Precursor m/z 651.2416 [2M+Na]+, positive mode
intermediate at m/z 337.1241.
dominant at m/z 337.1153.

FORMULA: C17H18N2O4
SMILES: Cc1noc(C)c1CC(=O)N1CC(CC(=O)O)c2ccccc21
INSTRUMENT: Bruker timsTOF Pro 2
COLLISION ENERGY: 20/40 eV combined
CCS: 240.0
